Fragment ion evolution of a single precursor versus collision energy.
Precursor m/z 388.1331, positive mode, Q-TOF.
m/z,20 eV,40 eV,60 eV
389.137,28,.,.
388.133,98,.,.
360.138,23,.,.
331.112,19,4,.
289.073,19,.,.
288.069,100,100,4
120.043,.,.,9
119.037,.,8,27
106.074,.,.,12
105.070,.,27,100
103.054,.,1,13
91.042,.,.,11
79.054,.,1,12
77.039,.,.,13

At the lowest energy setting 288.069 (C15H14NO3S+) is the base peak; at the highest, 105.070 (C8H9+) is.
- Precursor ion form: [M+H]+
- Give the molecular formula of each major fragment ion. 360.138 C18H22N3O3S+; 331.112 C17H19N2O3S+; 288.069 C15H14NO3S+; 119.037 C7H5NO+; 105.070 C8H9+; 103.054 C8H7+; 91.042 C6H5N+; 79.054 C6H7+
- From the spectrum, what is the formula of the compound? C19H21N3O4S
- Structural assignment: Cc1ccc(C)c(S(=O)(=O)Nc2ccc(C(=O)N3CCNC(=O)C3)cc2)c1
